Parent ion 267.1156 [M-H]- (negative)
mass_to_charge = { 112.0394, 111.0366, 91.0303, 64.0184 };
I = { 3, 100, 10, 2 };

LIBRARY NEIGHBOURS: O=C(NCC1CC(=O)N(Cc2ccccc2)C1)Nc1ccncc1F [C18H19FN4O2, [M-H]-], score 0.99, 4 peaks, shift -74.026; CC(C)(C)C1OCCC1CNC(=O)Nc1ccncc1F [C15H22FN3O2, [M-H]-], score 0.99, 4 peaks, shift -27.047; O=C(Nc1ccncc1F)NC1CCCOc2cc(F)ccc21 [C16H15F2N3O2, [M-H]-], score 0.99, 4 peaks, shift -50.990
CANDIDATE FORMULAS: C15H21ClO2 (-0.5 ppm), C13H17FN2O3 (+2.1 ppm), C8H18ClFN6O (+5.3 ppm), C8H20N4O4S (+8.8 ppm); 20 CHNOPSFCl formulas within 10 ppm
FORMULA: C13H17FN2O3
FRAGMENTS: 111.0366 C5H4FN2-, 91.0303 C5H3N2-
SMILES: O=C(O)C(CNc1ncccc1F)C1CCOCC1
NAME: 3-[(3-fluoropyridin-2-yl)amino]-2-(oxan-4-yl)propanoic acid
INSTRUMENT: Bruker timsTOF Pro 2
COLLISION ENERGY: 40 eV
CCS: 163.8
